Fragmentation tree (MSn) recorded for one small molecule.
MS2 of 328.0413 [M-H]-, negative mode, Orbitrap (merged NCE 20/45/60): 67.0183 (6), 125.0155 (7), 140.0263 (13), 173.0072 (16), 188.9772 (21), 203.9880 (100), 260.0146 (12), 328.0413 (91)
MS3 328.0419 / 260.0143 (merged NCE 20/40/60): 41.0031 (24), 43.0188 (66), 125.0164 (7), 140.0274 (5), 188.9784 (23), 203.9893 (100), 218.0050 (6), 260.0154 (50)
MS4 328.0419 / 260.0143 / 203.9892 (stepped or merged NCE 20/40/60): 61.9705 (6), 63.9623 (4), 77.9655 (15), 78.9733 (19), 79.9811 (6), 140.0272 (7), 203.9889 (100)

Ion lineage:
C14H15ClNO4S-, minus C4H4O gives C10H11ClNO3S-, minus C3H4O gives C7H7ClNO2S-
Q: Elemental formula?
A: C14H16ClNO4S
Q: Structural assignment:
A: Cc1c(Cl)cccc1S(=O)(=O)NCCC(O)c1ccco1
